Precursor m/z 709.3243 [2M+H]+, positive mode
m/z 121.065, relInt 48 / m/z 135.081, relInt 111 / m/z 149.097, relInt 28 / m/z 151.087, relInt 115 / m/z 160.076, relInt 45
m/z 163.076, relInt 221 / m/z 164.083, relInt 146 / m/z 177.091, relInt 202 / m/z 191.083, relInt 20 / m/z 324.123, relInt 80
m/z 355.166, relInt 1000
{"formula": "C20H22N2O4", "fragments": "355.166 C20H23N2O4+; 177.091 C11H13O2+; 163.076 C10H11O2+", "groups": "amide; methoxy; benzene ring", "name": "3-{2-[4-methoxy-2-(prop-2-en-1-yl)phenoxy]acetamido}-N-methylbenzamide", "smiles": "C=CCc1cc(OC)ccc1OCC(=O)Nc1cccc(C(=O)NC)c1", "instrument": "Bruker timsTOF Pro 2", "collision_energy": "stepped 20/40/60 eV", "ccs": "264.5"}
